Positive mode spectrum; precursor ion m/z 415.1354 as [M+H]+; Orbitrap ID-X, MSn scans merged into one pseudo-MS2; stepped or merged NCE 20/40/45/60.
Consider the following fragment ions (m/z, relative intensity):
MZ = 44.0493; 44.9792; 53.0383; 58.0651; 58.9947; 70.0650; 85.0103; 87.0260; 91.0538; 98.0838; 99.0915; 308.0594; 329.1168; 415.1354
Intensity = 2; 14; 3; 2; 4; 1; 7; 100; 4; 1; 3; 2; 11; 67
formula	C18H26N2O5S2
smiles	COC(=O)c1ccc(OC)c(S(=O)(=O)N2CCCN(C3CCSC3)CC2)c1
